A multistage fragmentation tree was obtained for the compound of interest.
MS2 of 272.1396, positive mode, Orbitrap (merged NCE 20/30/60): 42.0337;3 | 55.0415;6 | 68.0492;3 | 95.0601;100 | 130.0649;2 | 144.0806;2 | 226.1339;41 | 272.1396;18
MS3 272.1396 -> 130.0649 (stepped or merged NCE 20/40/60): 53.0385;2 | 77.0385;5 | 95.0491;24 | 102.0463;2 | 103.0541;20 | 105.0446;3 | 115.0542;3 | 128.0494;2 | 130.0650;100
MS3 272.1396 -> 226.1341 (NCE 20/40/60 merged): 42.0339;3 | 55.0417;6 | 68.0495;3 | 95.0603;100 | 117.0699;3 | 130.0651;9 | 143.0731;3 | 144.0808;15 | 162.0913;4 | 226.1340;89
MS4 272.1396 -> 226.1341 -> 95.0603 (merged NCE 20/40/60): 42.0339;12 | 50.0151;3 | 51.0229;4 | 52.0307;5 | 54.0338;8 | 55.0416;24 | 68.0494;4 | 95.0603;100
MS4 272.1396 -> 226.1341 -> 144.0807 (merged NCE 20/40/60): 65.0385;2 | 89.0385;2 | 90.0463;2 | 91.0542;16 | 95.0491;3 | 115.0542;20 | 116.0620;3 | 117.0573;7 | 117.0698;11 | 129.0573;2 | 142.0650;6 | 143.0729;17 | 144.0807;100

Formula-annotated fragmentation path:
C15H18N3O2+ -(C6H10N2O2)-> C9H8N+
C15H18N3O2+ -(CH2O2)-> C14H16N3+ -(C9H9N)-> C5H7N2+
C15H18N3O2+ -(CH2O2)-> C14H16N3+ -(C4H6N2)-> C10H10N+
{"adduct": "[M+H]+", "formula": "C15H17N3O2", "smiles": "Cn1ccc(CN2CCC(C(=O)O)c3ccccc32)n1", "name": "1-[(1-methyl-1H-pyrazol-3-yl)methyl]-1,2,3,4-tetrahydroquinoline-4-carboxylic acid"}
